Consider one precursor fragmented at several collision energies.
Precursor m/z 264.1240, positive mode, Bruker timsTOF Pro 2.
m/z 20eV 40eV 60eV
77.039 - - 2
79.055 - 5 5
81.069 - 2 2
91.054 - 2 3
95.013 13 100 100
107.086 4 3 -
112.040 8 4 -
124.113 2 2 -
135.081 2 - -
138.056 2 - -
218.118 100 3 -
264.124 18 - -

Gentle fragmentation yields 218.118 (C13H16NO2+) as the main ion, while stronger fragmentation makes 95.013 (C5H3O2+) the main ion.
Adduct	[M+H]+
Fragments	218.118 C13H16NO2+; 95.013 C5H3O2+
Formula	C14H17NO4
Name	1-(furan-2-carbonyl)-octahydro-1H-indole-2-carboxylic acid
Smiles	O=C(O)C1CC2CCCCC2N1C(=O)c1ccco1
